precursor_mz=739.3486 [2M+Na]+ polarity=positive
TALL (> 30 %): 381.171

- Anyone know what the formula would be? C19H23FN4O2
- Instrument: Bruker timsTOF Pro 2
- Which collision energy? 40 eV
- CCS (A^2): 274.9
